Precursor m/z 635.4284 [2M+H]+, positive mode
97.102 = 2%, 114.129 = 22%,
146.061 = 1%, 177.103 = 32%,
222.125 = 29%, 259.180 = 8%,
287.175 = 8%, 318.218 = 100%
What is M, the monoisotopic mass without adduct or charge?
317.2103
Chemical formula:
C18H27N3O2
Note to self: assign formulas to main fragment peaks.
318.218 C18H28N3O2+, 287.175 C17H23N2O2+, 259.180 C16H23N2O+, 222.125 C11H16N3O2+, 177.103 C10H13N2O+, 114.129 C7H16N+
Identify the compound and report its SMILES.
CNC(=O)Cc1ccc(NCC(=O)NC2CCCCC2C)cc1
Instrument:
Bruker timsTOF Pro 2
CE:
40 eV
CCS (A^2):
257.8
